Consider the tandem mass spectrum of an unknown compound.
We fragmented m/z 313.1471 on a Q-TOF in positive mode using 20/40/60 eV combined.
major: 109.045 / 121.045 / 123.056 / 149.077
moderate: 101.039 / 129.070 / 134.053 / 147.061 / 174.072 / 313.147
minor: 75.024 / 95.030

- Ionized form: [M+H]+
- Neutral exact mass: 312.1386
- Elemental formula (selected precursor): C17H18FN4O+
- Diagnostic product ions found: 109.045 = fluorobenzyl
- Formula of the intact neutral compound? C17H17FN4O
- Key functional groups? benzene ring; pyrazole; aryl fluoride
- Translate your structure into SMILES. Cc1cn(C)nc1-c1nc(C2(c3ccc(F)cc3)CCC2)no1
- Identify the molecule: 5-(1,4-dimethyl-1H-pyrazol-3-yl)-3-[1-(4-fluorophenyl)cyclobutyl]-1,2,4-oxadiazole
